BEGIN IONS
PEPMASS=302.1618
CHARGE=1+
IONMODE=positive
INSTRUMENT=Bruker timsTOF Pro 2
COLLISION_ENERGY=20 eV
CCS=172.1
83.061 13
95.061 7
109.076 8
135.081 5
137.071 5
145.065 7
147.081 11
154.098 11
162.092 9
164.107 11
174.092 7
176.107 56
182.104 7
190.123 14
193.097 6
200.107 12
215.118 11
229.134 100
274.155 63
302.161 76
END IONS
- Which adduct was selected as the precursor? [M+H]+
- Candidate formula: C15H19N5O2
- Propose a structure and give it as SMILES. c1(CN2CCOc3ccc(C)cc3C2)cn(CC(N)=O)nn1
